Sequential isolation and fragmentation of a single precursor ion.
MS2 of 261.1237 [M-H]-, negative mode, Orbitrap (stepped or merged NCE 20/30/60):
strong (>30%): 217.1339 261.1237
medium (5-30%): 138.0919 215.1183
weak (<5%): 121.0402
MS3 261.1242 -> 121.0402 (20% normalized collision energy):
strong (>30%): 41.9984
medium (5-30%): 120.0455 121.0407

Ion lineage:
C14H17N2O3- -(C8H12O2)-> C6H5N2O-
MolecularFormula: C14H18N2O3
Structure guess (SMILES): OC(=O)CCC1CCCN(C(=O)c2cccnc2)C1
